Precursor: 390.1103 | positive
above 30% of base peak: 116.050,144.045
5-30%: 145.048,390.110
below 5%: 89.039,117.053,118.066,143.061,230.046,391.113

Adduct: [M+H]+
Formula: C16H18F3N3O3S
Smiles: O=C(NCC1CCN(S(=O)(=O)C(F)(F)F)CC1)c1cccc2cc[nH]c12
Name: N-[(1-trifluoromethanesulfonylpiperidin-4-yl)methyl]-1H-indole-7-carboxamide
Instrument: Bruker timsTOF Pro 2
Collision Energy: 20/40/60 eV combined
Ccs: 181.9
